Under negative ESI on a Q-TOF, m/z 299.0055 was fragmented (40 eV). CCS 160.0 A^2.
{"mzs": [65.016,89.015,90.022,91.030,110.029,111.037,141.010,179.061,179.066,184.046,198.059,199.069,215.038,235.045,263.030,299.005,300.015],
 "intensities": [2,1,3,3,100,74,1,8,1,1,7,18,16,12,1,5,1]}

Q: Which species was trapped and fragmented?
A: [M-H]-
Q: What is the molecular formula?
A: C12H10ClFN2O2S
Q: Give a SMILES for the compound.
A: c1cncc(F)c1NS(=O)(=O)c1cc(C)ccc1Cl
